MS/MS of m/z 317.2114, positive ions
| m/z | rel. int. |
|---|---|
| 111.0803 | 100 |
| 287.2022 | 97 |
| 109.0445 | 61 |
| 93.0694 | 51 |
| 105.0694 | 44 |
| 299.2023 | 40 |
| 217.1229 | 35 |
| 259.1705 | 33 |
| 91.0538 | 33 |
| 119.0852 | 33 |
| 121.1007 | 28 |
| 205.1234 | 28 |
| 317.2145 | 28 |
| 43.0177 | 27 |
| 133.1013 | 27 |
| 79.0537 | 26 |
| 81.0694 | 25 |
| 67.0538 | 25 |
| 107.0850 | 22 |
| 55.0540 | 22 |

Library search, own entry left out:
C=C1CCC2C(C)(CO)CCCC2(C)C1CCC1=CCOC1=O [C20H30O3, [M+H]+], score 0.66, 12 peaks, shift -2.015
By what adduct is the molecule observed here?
[M+H-H2O]+
Deduce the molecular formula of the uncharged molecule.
C20H30O4
Which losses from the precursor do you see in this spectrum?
CH2O (formaldehyde) to 287.2022
Compound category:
Lipids and lipid-like molecules / Prenol lipids
Give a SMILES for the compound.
C(CC1=C(C)CCC2C1(C)CCC(O)C2(C)CO)C1=CCOC1=O
Name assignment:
Deoxyandrographolide
Anyone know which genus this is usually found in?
Andrographis
Instrument:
Orbitrap ID-X
CE:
merged NCE 20/30/60
